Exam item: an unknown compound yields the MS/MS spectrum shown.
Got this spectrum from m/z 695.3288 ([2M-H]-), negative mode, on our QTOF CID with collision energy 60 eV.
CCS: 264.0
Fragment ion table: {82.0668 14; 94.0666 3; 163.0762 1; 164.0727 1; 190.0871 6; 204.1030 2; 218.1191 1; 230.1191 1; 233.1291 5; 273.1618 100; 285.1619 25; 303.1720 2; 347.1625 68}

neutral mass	348.1685
precursor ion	C36H47N4O10-
fragments	347.1625 C18H23N2O5-, 285.1619 C17H21N2O2-, 273.1618 C16H21N2O2-, 233.1291 C13H17N2O2-, 190.0871 C11H12NO2-, 94.0666 C6H8N-, 82.0668 C5H8N-
formula	C18H24N2O5
rdbe	8
groups	carboxylic acid, amide, methoxy, tertiary amine, benzene ring, piperazine
smiles	COCc1ccc(C(=O)N2CCN(C3(C(=O)O)CCOC3)CC2)cc1
